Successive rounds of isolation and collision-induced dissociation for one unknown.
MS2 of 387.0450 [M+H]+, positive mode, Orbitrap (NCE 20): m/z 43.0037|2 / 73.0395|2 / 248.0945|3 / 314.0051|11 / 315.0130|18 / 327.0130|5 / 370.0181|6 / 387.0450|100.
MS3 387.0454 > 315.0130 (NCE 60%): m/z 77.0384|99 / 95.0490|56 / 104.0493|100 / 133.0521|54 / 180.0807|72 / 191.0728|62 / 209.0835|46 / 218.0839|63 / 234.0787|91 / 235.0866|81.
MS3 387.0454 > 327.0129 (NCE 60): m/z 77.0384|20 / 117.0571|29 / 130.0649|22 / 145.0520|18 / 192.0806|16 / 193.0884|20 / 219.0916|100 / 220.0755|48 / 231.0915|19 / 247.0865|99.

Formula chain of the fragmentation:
C17H16BrN4O2+ -(C2H4N2O)-> C15H12BrN2O+
C17H16BrN4O2+ -(CH4N2O)-> C16H12BrN2O+
{"formula": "C17H15BrN4O2", "smiles": "NNC(=O)COc1ccc(Br)cc1-c1ccnn1-c1ccccc1"}
